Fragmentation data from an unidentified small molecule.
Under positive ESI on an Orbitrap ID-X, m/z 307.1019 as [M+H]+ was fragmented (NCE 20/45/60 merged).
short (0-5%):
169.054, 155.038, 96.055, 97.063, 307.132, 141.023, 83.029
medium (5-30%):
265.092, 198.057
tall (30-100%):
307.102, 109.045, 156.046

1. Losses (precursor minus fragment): C2H2O (ketene) to 265.092
2. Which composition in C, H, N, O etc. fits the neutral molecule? C14H15FN4OS
3. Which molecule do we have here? 8-acetyl-5,6,7,8-tetrahydro[1,2,4]triazolo[4,3-a]pyrimidin-3-yl 4-fluorobenzyl sulfide
4. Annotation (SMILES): CC(=O)N1CCCn2c(SCc3ccc(F)cc3)nnc21
